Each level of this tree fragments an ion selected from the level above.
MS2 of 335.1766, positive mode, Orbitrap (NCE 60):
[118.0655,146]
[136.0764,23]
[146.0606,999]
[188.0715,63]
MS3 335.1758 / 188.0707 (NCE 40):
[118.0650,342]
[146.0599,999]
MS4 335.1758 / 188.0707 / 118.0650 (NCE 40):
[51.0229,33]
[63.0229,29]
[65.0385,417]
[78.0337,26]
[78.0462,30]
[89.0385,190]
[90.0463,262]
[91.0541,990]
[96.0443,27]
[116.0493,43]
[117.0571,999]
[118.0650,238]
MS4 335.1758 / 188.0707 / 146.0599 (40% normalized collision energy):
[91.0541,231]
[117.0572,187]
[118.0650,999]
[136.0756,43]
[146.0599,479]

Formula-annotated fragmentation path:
C21H23N2O2+, minus C10H13N gives C11H10NO2+, minus C3H2O2 gives C8H8N+
C21H23N2O2+, minus C10H13N gives C11H10NO2+, minus C2H2O gives C9H8NO+
Adduct: [M+H-H2O]+
Formula: C21H24N2O3
Smiles: O=C(C)N1CCc2cc(C(=O)NCC(O)c3cc(C)cc(C)c3)ccc21
